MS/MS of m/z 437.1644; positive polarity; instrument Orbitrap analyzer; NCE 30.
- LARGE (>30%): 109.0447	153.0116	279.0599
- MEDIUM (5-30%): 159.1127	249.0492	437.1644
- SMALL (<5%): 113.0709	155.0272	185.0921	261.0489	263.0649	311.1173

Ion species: [M+H]+. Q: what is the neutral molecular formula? C20H25FN4O4S. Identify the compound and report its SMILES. CCOC(=O)N1CCN(C(=O)CSc2ncc(CO)n2Cc2ccc(F)cc2)CC1.
